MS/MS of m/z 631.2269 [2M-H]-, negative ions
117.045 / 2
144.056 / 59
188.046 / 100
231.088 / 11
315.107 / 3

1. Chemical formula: C15H16N4O4
2. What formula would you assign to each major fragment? 231.088 C11H11N4O2-; 144.056 C8H6N3-
3. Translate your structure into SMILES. O=C(O)CC1CN(C(=O)c2ccc(-n3cncn3)cc2)CCO1
4. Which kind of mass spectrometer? Bruker timsTOF Pro 2
5. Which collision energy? 60 eV
6. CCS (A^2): 231.2
